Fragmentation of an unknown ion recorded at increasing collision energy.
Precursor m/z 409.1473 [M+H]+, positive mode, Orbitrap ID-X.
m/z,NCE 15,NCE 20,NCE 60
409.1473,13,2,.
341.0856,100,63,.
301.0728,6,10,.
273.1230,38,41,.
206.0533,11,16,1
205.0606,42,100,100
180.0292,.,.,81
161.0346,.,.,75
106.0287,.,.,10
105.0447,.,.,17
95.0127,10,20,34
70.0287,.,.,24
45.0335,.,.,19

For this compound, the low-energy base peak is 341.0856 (C14H12F3N4O3+) and the high-energy base peak is 205.0606 (C10H9N2O3+).
Question: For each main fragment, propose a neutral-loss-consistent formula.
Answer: 341.0856 C14H12F3N4O3+; 273.1230 C15H17N2O3+; 206.0533 C7H7F3N3O+; 205.0606 C10H9N2O3+; 161.0346 C8H5N2O2+; 70.0287 C3H4NO+
Question: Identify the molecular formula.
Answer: C19H19F3N4O3
Question: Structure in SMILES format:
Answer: O=C(c1cc(-c2ccco2)on1)N(CCn1ccc(C(F)(F)F)n1)C1CCCC1
